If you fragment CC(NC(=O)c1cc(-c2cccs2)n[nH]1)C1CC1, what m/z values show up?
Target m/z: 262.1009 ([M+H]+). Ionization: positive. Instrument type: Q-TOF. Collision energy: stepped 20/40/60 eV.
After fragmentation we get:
262.1016 23; 220.0540 4; 194.0391 17; 179.0098 6; 177.0125 100; 176.0278 4; 122.0069 20; 121.0117 24; 97.0113 14; 94.9955 3; 86.0967 6; 77.0387 6
